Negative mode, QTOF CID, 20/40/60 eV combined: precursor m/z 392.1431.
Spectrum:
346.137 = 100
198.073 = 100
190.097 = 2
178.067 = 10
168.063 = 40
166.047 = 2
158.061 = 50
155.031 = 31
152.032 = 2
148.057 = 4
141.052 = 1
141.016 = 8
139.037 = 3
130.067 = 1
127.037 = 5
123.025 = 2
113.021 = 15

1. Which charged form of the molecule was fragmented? [M+HCOO]-
2. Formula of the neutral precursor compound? C18H19F2N3O2
3. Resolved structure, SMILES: Cc1ccc(CNC(=O)N2CCOC(c3ccc(F)c(F)c3)C2)cn1
